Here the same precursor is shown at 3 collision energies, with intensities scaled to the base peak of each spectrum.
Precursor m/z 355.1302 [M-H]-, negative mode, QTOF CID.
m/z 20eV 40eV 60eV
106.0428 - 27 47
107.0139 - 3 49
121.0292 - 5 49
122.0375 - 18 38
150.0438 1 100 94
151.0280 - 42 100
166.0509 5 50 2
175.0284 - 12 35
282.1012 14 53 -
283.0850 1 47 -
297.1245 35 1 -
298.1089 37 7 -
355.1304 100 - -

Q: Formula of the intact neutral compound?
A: C19H20N2O5
Q: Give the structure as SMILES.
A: c1(OCC(N)=O)ccc(C(=O)NC2COc3ccccc3C2)cc1OC
